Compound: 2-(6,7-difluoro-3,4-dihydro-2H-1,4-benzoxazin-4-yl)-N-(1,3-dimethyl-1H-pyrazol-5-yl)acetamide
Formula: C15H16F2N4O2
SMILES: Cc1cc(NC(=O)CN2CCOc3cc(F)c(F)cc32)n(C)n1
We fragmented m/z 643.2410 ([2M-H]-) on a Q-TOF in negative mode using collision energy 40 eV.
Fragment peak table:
     Mass Abund [%] Annotation
 113.0190         3   C6H3F2-
 156.0268        10 C7H4F2NO-
 210.0371        17 C10H6F2NO2-
 321.1166       100 C15H15F2N4O2-
